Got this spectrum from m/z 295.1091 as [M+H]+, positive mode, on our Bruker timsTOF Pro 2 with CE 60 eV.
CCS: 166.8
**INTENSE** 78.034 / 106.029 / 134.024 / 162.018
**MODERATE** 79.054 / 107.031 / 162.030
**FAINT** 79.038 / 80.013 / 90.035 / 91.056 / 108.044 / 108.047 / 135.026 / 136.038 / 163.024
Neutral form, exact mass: 294.1016. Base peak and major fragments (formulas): 162.018 C8H4NO3+, 136.038 C7H6NO2+, 106.029 C6H4NO+, 79.054 C6H7+. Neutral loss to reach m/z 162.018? C6H12FNO. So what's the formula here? C14H15FN2O4. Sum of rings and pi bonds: 8. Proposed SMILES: O=C(NC1(CF)CCOCC1)c1ccc2oc(=O)[nH]c2c1.
